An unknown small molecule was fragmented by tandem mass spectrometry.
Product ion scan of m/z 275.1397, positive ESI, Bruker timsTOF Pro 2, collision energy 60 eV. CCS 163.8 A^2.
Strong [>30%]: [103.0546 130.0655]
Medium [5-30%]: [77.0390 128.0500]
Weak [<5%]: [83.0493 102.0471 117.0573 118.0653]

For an [M+H]+ ion, the uncharged species has mass 275.1397 - 1.0073 = 274.1324 Da.
Elemental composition C15H18N2O3 (+2.5 ppm, RDBE 8), picked from 19 formulas within 10 ppm.
Identify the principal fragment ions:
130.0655 C9H8N+, loss of C6H11NO3
128.0500 C9H6N+, loss of C6H13NO3
77.0390 C6H5+, loss of C9H14N2O3; phenyl
Matched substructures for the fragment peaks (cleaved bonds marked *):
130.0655 *Cn1ccc2ccccc21
128.0500 *Cn1ccc2ccccc21
Correct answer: CC(C)(CC(=O)O)NC(=O)Cn1ccc2ccccc21 with formula C15H18N2O3
